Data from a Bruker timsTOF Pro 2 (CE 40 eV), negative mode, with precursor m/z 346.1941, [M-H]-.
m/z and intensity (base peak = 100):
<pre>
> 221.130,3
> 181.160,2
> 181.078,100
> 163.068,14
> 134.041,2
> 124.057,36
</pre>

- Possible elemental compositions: C19H26FN3O2 (+1.4 ppm), C9H24F3N9O2 (+2.5 ppm), C14H29N5O3S (+6.5 ppm), C17H25F4N3 (+8.4 ppm), C11H27F2N5O5 (+9.7 ppm); 28 CHNOPSFCl formulas within 10 ppm
- What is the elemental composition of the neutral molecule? C19H26FN3O2
- Can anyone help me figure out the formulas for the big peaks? 181.078 C9H10FN2O-, 163.068 C9H8FN2-, 124.057 C7H7FN-
- how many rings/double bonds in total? 8
- Any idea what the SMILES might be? Cc1ccc(F)cc1NC(=O)CNC(=O)NC(C)C1CC2CCC1C2
